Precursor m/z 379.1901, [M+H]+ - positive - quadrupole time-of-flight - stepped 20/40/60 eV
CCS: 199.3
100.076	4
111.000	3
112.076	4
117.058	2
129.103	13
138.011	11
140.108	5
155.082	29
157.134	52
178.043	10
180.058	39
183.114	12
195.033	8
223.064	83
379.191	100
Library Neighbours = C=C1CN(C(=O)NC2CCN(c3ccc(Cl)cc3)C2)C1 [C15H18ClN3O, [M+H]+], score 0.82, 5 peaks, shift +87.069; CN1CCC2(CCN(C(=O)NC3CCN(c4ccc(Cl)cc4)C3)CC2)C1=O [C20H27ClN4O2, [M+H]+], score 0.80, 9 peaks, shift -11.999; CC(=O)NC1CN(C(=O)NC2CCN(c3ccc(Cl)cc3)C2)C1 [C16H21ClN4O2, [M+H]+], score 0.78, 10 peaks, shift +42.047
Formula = C19H27ClN4O2
Fragments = 223.064 C11H12ClN2O+, 180.058 C10H11ClN+, 157.134 C8H17N2O+
Diagnostic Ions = 100.076 = methylene-morpholinium
Name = N-[1-(4-chlorophenyl)pyrrolidin-3-yl]-3-(morpholin-4-yl)pyrrolidine-1-carboxamide
Smiles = O=C(NC1CCN(c2ccc(Cl)cc2)C1)N1CCC(N2CCOCC2)C1
